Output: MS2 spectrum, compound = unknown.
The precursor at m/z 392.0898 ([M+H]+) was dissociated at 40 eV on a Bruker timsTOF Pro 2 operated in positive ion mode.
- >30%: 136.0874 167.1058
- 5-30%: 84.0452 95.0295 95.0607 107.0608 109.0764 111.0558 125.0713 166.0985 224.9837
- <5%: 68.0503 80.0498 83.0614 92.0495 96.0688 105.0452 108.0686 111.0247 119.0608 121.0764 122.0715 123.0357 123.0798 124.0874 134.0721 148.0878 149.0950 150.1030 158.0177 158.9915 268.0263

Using [M+H]+, the arithmetic 392.0898 - 1.0073 gives 391.0825 Da for M.
Of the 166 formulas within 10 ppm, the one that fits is C15H16F3N3O4S (+3.0 ppm, RDBE 8).
Annotated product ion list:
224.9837 C7H4F3O3S+, loss of C8H13N3O
136.0874 C7H10N3+, loss of C8H7F3O4S
111.0558 C5H7N2O+, loss of C10H10F3NO3S
109.0764 C6H9N2+, loss of C9H8F3NO4S
107.0608 C6H7N2+, loss of C9H10F3NO4S
95.0607 C5H7N2+, loss of C10H10F3NO4S
84.0452 C4H6NO+, loss of C11H11F3N2O3S
Fragments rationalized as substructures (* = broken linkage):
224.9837 *S(=O)(=O)c1ccccc1OC(F)(F)F
111.0558 *OC(*)c1cnn(C)c1
109.0764 *CC(*)c1cnn(C)c1
107.0608 *CC(*)c1cnn(C)c1
The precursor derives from 2-(1-methyl-1H-pyrazol-4-yl)-4-[2-(trifluoromethoxy)benzenesulfonyl]morpholine (C15H16F3N3O4S), SMILES c1ccc(S(=O)(=O)N2CCOC(c3cnn(C)c3)C2)c(OC(F)(F)F)c1.
